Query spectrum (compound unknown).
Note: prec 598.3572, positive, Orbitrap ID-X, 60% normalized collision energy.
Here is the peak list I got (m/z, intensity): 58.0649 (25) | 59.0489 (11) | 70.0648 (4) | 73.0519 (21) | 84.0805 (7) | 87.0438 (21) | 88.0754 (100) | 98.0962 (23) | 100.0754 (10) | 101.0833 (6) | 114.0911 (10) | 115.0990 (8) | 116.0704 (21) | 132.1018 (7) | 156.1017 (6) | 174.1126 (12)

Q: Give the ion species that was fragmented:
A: [M+H]+
Q: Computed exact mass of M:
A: 597.3513
Q: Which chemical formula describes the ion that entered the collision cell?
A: C31H52NO10+
Q: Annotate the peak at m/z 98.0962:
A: C6H12N+
Q: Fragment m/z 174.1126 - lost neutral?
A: C23H36O7
Q: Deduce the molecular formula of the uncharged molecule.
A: C31H51NO10
Q: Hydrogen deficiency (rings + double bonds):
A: 7
Q: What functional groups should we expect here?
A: lactone, ketone, aldehyde, alcohol, tertiary amine
Q: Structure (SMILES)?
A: CCC1OC(=O)CC(O)C(C)C(OC2OC(C)C(O)C(N(C)C)C2O)C(CC=O)CC(C)C(=O)C=CC(C)=CC1CO
Q: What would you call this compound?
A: Mycaminosyltylonolide
